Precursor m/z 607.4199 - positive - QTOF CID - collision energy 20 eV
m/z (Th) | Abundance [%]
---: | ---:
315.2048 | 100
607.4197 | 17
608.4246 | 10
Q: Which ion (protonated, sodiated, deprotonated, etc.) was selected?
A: [2M+Na]+
Q: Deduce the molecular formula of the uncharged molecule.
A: C17H28N2O2
Q: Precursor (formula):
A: C34H56N4NaO4+
Q: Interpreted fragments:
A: 315.2048 C17H28N2NaO2+
Q: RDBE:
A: 5
